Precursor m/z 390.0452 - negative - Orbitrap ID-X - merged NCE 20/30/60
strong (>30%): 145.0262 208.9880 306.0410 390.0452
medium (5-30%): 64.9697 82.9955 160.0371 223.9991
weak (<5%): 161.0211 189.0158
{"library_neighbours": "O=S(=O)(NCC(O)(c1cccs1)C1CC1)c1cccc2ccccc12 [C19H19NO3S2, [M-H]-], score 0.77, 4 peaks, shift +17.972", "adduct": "[M-H]-", "formula": "C16H16F3NO3S2", "groups": "alcohol; sulfonamide; benzene ring; thiophene; trifluoromethyl", "smiles": "O=S(=O)(NCC(O)(c1cccs1)C1CC1)c1cccc(C(F)(F)F)c1"}
